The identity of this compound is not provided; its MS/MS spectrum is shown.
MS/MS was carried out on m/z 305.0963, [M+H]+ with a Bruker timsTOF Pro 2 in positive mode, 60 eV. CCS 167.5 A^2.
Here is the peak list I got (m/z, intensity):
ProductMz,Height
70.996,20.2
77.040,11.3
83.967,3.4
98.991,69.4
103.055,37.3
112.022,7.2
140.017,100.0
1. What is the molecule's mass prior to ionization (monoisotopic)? 304.0882
2. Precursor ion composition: C15H17N2O3S+
3. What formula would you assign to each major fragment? 140.017 C6H6NOS+; 112.022 C5H6NS+; 103.055 C8H7+; 77.040 C6H5+
4. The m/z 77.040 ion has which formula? C6H5+
5. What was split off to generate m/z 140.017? C9H11NO2
6. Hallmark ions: 77.040 = phenyl
7. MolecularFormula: C15H16N2O3S
8. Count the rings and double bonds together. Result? 9
9. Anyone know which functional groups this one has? carboxylic acid, amide, benzene ring, thiazole
10. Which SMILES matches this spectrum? Cc1nc(C(=O)NCC(C(=O)O)c2ccccc2)c(C)s1
